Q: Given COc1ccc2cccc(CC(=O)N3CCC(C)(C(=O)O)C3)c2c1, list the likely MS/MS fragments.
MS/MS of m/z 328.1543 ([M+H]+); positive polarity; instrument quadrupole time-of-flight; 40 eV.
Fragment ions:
[171.081:100](C12H11O+) [84.081:14](C5H10N+) [112.076:10](C6H10NO+) [130.087:8](C6H12NO2+) [128.063:4](C10H8+) [156.058:3](C11H8O+).
